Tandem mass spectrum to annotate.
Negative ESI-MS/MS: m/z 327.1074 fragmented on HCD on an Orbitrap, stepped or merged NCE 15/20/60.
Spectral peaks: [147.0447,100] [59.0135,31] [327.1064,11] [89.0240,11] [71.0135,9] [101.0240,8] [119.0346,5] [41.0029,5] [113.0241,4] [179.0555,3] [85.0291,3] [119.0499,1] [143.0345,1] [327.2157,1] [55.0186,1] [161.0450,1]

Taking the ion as [M-H]-, the neutral mass is 327.1074 + 1.0073 = 328.1147 Da.
32 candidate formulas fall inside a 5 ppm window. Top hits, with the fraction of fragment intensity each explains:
C16H21FO4S +0.7 ppm, 98%
C15H20O8 -3.5 ppm, 100%
C11H16N6O6 +4.7 ppm, 100%
Coverage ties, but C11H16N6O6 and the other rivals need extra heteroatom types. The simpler C15H20O8 is right (-3.5 ppm; RDBE 6).
Assigned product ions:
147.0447 C9H7O2-, loss of a hexose (C6H12O6)
119.0346 C4H7O4-, loss of C11H12O4
101.0240 C4H5O3-, loss of C11H14O5
89.0240 C3H5O3-, loss of C12H14O5
71.0135 C3H3O2-, loss of C12H16O6
59.0135 C2H3O2-, loss of C13H16O6; acetate or sugar cross-ring ion
41.0029 C2HO-, loss of C13H18O7
Cleavage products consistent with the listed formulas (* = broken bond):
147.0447 *CCC(=O)c1ccc(O)cc1
119.0346 *OC(CO)C(O)C(*)O
71.0135 *OCCC(*)=O
To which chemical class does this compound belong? Lipids and lipid-like molecules > Fatty Acyls > Fatty acyl glycosides
Predominant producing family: Pinaceae
Assigned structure O=C(CCOC1OC(CO)C(O)C(O)C1O)c1ccc(O)cc1; molecular formula C15H20O8.
